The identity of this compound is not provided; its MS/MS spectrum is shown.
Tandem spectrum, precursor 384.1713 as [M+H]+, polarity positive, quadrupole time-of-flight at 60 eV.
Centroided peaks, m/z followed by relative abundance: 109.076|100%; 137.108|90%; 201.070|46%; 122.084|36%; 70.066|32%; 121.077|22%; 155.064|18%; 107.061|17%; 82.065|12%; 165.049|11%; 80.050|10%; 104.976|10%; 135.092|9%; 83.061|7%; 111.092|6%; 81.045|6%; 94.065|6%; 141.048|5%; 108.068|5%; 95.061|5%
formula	C16H25N5O4S
smiles	C(C)c1noc(C2CC(O)CN2S(=O)(=O)c2c(CC)nn(C)c2CC)n1
name	(3S,5R)-1-[(3,5-diethyl-1-methyl-1H-pyrazol-4-yl)sulfonyl]-5-(3-ethyl-1,2,4-oxadiazol-5-yl)pyrrolidin-3-ol
